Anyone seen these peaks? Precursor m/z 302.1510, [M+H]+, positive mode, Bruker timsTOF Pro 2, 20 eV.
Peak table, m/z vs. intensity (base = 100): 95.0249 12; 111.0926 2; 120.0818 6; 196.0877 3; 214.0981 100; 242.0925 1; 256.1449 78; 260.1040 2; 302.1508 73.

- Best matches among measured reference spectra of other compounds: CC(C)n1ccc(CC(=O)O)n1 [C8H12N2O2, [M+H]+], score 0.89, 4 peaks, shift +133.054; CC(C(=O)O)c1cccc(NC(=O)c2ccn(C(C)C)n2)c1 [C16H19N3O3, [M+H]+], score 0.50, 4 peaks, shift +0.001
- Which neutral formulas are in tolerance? C16H19N3O3 (+3.6 ppm), C14H21F2N3S (+4.3 ppm), C13H20F5NO (-9.2 ppm); 30 CHNOPSFCl formulas within 10 ppm
- Which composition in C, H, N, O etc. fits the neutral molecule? C16H19N3O3
- What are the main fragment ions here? 256.1449 C15H18N3O+; 214.0981 C12H12N3O+; 95.0249 C4H3N2O+
- Can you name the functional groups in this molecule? carboxylic acid, amide, benzene ring, pyrazole
- Give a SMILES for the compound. CCCn1nccc1C(=O)Nc1cccc(C(C)C(=O)O)c1
- Structure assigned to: 2-[3-(1-propyl-1H-pyrazole-5-amido)phenyl]propanoic acid
